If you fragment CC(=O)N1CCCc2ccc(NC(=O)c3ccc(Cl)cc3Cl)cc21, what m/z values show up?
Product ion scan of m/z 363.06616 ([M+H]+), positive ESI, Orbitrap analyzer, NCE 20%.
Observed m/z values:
  321.05527; 12 "C16H15Cl2N2O+"
  345.05508; 6 "C18H15Cl2N2O+"
  363.06540; 100 "C18H17Cl2N2O2+"
